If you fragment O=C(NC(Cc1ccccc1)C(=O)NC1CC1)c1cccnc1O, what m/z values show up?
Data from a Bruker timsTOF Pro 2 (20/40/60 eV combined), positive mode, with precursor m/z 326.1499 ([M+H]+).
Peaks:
94.0291	197	C5H4NO+
103.0550	69	C8H7+
120.0816	283	C8H10N+
122.0245	999	C6H4NO2+
223.0874	112	C14H11N2O+
241.0975	953	C14H13N2O2+
269.0933	83	C15H13N2O3+
CCS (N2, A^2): 175.3
